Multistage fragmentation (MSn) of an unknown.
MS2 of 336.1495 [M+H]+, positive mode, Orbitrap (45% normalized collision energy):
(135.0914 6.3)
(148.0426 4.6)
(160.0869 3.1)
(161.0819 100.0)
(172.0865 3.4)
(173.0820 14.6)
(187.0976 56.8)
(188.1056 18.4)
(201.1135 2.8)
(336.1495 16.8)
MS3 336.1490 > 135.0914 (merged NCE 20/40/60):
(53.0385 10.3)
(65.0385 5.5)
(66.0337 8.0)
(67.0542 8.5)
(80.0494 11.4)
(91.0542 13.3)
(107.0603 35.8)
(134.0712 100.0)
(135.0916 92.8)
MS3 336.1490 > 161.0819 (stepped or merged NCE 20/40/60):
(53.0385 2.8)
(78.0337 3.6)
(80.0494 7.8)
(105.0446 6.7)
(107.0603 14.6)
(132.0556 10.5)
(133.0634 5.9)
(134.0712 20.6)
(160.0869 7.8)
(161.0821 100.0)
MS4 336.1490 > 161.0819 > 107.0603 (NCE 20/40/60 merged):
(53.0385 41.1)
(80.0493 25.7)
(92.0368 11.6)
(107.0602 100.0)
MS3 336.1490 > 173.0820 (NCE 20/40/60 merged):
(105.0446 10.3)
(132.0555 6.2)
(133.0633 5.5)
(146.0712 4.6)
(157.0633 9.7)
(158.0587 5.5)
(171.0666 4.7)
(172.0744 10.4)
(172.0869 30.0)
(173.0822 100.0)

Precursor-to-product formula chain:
C15H22N5O2S+ -(C7H13NO2S)-> C8H9N4+ -(C2H2N2)-> C6H7N2+
C15H22N5O2S+ -(C6H13NO2S)-> C9H9N4+
{"formula": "C15H21N5O2S", "smiles": "Cc1cc2ncnc(N3CC(CN(C)S(=O)(=O)C4CC4)C3)c2[nH]1"}
